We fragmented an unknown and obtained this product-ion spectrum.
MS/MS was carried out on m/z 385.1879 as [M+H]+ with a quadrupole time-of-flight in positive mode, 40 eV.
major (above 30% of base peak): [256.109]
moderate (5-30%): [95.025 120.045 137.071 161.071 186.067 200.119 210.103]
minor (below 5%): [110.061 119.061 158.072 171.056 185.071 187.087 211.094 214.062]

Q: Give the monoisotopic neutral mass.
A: 384.1798
Q: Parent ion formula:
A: C20H25N4O4+
Q: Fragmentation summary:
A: 256.109 C14H14N3O2+; 186.067 C10H8N3O+; 137.071 C7H9N2O+
Q: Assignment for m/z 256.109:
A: C14H14N3O2+
Q: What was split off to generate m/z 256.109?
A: C6H11NO2
Q: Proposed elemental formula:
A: C20H24N4O4
Q: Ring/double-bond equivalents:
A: 11
Q: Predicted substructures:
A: carboxylic acid, amide, benzene ring, piperidine, pyrazole
Q: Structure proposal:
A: CC(C)n1ccc(C(=O)Nc2cccc(C(=O)N3CCCCC3C(=O)O)c2)n1
